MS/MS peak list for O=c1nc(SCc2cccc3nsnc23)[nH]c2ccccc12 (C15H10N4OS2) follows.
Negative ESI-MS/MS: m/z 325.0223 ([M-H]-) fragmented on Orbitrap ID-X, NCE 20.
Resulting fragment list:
325.021 (39), 291.033 (100), 176.004 (8), 57.975 (7)
